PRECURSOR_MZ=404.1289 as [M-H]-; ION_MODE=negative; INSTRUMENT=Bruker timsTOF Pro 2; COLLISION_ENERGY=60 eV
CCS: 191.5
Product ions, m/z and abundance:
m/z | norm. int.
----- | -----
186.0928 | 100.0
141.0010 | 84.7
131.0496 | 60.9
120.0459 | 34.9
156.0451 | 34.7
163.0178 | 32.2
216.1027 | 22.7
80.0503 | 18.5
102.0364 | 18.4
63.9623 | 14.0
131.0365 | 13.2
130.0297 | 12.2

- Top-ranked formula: C19H23N3O5S
- Compound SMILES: C#CC(NC(=O)c1cccc(S(=O)(=O)N2CCNC(=O)C2)c1)C1CCOCC1
